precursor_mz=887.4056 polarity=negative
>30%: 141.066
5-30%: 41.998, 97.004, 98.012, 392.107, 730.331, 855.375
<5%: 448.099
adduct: [M-H]-
formula: C49H54F2N8O6
fragments: 141.066 C6H9N2O2-, 41.998 CNO-
class: Benzenoids / Fluorenes
groups: amide; methoxy; carbamate; benzene ring; piperidine; pyrrolidine; imidazole
name: Ledipasvir
smiles: COC(=O)NC(C(=O)N1CC2(CC2)CC1c1ncc(-c2ccc3c(c2)C(F)(F)c2cc(-c4ccc5nc(C6C7CCC(C7)N6C(=O)C(NC(=O)OC)C(C)C)[nH]c5c4)ccc2-3)[nH]1)C(C)C
instrument: Orbitrap ID-X, MSn scans merged into one pseudo-MS2
collision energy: stepped or merged NCE 20/30/40/60
